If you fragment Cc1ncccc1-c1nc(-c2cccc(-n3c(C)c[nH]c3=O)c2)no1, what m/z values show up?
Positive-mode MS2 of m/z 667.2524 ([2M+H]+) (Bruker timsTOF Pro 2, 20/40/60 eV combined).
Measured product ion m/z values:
334.131=100
120.045=17
92.050=4
